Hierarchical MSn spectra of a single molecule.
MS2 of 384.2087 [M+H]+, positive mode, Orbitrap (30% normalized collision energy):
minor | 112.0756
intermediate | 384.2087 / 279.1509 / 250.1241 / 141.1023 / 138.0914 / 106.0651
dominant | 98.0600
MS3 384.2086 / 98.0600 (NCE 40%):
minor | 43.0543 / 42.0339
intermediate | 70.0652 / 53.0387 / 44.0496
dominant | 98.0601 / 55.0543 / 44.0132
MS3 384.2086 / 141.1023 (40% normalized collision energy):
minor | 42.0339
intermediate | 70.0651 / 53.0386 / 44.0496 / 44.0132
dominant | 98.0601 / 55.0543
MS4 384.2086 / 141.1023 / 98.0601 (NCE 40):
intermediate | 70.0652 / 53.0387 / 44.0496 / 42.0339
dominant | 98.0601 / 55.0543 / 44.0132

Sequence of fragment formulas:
C22H27FN3O2+, minus C17H19FN2O gives C5H8NO+
C22H27FN3O2+, minus C15H14FNO gives C7H13N2O+, minus C2H5N gives C5H8NO+
1. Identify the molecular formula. C22H26FN3O2
2. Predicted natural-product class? Alkaloids / Tryptophan alkaloids / Carboline alkaloids
3. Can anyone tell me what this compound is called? Spiramide
4. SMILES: O=C1NCN(c2ccccc2)C12CCN(CCCOc1ccc(F)cc1)CC2
